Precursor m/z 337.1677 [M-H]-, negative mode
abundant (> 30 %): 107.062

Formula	C19H22N4O2
Smiles	N(Cc1ccc(CN2CCCC2=O)cc1)C(=O)Nc1ccnc(C)c1
Instrument	Bruker timsTOF Pro 2
Collision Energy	60 eV
Ccs	190.2
